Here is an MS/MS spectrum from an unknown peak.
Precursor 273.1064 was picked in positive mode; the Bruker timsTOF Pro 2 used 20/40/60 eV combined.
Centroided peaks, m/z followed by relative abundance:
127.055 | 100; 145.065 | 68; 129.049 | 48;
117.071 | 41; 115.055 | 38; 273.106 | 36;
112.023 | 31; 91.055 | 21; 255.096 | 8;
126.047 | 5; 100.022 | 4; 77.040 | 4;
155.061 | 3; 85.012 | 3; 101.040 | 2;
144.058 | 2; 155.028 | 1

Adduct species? [M+H]+. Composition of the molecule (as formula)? C15H16N2OS. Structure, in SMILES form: O=C(NCCc1cscn1)C1CC1c1ccccc1.
